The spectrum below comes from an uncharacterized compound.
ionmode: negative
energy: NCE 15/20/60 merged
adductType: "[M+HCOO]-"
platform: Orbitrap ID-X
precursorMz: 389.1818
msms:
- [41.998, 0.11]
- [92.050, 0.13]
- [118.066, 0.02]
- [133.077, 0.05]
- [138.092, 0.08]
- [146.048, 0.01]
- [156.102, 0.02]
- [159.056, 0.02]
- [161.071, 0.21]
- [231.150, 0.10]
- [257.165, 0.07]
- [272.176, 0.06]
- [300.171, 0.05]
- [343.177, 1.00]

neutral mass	344.1848
precursor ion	C19H25N4O5-
fragments	343.177 C18H23N4O3-, 272.176 C16H22N3O-, 257.165 C16H21N2O-, 231.150 C14H19N2O-, 161.071 C9H9N2O-, 138.092 C8H12NO-, 92.050 C6H6N-, 41.998 CNO-
neutral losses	CH2O2 (formic acid from the adduct) to 343.177
diagnostic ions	41.998 = cyanate
formula	C18H24N4O3
rdbe	9
groups	amide, imide, secondary amine, urea, benzene ring, piperidine
smiles	CC1(c2cccc(NC(=O)CCC3CCNCC3)c2)NC(=O)NC1=O
